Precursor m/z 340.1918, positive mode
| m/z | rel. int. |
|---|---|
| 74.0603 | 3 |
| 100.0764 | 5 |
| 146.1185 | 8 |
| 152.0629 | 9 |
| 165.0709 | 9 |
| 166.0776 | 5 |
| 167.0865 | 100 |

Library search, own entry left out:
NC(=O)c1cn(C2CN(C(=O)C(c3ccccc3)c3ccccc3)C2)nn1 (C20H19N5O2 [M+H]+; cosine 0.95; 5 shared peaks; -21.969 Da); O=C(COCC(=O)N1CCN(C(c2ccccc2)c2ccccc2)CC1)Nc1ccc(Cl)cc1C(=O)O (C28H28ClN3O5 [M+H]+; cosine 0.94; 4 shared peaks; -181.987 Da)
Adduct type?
[M+H]+
Which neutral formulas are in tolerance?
C14H25N7OS (+1.2 ppm), C21H25NO3 (+3.2 ppm), C19H27F2NS (+3.8 ppm), C14H30FN3OS2 (+9.1 ppm); 30 CHNOPSFCl formulas within 10 ppm
What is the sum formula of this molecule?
C21H25NO3
Characteristic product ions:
100.0764 = methylene-morpholinium
Anyone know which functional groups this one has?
amide; benzene ring; morpholine
SMILES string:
CCOCC1CN(C(=O)C(c2ccccc2)c2ccccc2)CCO1
Instrument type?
Bruker timsTOF Pro 2
Collision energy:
40 eV
Collision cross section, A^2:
179.7
